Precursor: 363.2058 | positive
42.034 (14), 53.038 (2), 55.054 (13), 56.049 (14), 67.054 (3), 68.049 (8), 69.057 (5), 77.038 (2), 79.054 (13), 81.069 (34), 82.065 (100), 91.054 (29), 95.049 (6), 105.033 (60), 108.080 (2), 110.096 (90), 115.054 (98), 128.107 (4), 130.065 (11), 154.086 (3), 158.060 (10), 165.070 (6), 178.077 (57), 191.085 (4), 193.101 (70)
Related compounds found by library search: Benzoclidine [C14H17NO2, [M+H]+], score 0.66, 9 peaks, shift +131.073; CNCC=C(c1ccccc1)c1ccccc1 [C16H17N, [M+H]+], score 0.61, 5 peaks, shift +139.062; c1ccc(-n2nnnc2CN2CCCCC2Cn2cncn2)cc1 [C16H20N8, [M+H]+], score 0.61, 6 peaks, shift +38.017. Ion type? [M+H]+. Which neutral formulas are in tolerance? C23H26N2O2 (-2.5 ppm), C16H26N8S (-4.4 ppm), C19H22N8 (+4.9 ppm); 20 CHNOPSFCl formulas within 5 ppm. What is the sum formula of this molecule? C23H26N2O2. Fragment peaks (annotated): 193.101 C15H13+; 178.077 C14H10+; 115.054 C9H7+; 110.096 C7H12N+; 91.054 C7H7+; 82.065 C5H8N+; 81.069 C6H9+; 42.034 C2H4N+. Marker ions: 91.054 = benzyl/tropylium. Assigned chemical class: Tetrahydroisoquinolines / 1-phenyltetrahydroisoquinolines. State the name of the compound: Solifenacin. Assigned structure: O=C(OC1CN2CCC1CC2)N1CCc2ccccc2C1c1ccccc1. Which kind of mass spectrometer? Orbitrap ID-X. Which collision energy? 60% (normalized).
